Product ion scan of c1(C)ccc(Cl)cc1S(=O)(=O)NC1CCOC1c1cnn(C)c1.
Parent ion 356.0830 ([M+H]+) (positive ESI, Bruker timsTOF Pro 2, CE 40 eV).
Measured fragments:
{"mz": [84.0452, 95.0612, 111.0562, 119.0618, 121.0765, 125.0160, 136.0876, 167.1062],
 "intensity": [23, 17, 15, 9, 10, 100, 47, 34],
 "assignment": ["C4H6NO+", "C5H7N2+", "C5H7N2O+", "", "C7H9N2+", "C7H6Cl+", "C7H10N3+", ""]}
